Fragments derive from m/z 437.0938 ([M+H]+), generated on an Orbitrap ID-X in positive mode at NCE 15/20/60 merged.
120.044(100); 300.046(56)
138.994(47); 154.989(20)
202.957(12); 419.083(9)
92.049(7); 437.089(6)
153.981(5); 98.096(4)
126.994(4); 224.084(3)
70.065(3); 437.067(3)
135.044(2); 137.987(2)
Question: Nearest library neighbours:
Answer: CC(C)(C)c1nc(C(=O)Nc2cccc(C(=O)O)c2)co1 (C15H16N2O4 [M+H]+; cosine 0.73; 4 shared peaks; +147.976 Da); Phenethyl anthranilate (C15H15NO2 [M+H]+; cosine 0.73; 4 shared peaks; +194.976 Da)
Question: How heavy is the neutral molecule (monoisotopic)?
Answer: 436.0860
Question: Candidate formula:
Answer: C20H21ClN2O5S
Question: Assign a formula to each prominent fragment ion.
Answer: 300.046 C13H15ClNO3S+; 138.994 C7H4ClO+; 120.044 C7H6NO+
Question: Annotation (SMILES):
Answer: O=C(Nc1ccccc1C(=O)O)c1cc(S(=O)(=O)N2CCCCCC2)ccc1Cl
Question: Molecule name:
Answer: 2-[5-(Azepane-1-sulfonyl)-2-chloro-benzoylamino]-benzoic acid
